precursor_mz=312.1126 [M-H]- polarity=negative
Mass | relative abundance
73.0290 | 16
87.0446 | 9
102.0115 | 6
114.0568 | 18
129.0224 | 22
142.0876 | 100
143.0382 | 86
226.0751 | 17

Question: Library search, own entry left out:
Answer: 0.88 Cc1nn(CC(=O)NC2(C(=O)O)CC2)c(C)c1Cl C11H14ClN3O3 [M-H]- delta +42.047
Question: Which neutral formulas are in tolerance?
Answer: C15H15F4N3 (-1.1 ppm), C14H20ClN3O3 (+1.8 ppm), C14H23Cl2F2N (+7.4 ppm), C11H20FNO8 (+8.2 ppm); 37 CHNOPSFCl formulas within 10 ppm
Question: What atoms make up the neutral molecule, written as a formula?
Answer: C14H20ClN3O3
Question: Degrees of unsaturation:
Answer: 6
Question: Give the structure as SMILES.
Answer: Cc1nn(CC(=O)N(CC(C)C(=O)O)C2CC2)c(C)c1Cl
Question: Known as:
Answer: 3-[2-(4-chloro-3,5-dimethyl-1H-pyrazol-1-yl)-N-cyclopropylacetamido]-2-methylpropanoic acid
Question: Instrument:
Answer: Bruker timsTOF Pro 2
Question: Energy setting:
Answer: 40 eV
Question: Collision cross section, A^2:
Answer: 175.8
